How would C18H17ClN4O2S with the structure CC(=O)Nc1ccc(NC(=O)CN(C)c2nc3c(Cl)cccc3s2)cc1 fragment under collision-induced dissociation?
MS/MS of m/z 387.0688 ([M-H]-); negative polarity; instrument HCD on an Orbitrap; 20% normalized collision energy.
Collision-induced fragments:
MAJOR [>30%]: 387.0681 [C18H16ClN4O2S-]
MODERATE [5-30%]: 211.0092,175.0504,167.9673 [C7H3ClNS-]
